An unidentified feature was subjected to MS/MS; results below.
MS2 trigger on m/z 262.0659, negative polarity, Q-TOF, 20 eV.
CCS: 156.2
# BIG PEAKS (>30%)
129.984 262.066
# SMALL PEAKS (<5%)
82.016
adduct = [M-H]-
formula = C12H13N3O2S
rdbe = 8
smiles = Cc1cccc2c1CCN2S(=O)(=O)c1cn[nH]c1
